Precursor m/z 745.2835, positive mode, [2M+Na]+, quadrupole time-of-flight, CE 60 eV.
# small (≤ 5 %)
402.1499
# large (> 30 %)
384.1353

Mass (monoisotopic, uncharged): 361.1460. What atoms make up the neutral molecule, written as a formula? C18H23N3O3S.
